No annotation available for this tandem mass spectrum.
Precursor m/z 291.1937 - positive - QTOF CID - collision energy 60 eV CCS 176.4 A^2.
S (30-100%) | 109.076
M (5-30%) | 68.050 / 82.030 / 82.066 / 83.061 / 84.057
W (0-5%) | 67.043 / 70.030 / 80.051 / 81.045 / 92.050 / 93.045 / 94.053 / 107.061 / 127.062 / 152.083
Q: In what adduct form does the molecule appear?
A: [M+H]+
Q: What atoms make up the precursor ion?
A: C14H23N6O+
Q: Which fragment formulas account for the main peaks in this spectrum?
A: 127.062 C4H7N4O+; 109.076 C6H9N2+; 107.061 C6H7N2+; 84.057 C3H6N3+; 83.061 C4H7N2+
Q: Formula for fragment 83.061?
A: C4H7N2+
Q: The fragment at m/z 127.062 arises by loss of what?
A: C10H16N2
Q: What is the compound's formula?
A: C14H22N6O
Q: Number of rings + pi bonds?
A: 7
Q: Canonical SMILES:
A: Cc1nn(C(C)(C)C)cc1C(C)NC(=O)c1cnnn1C
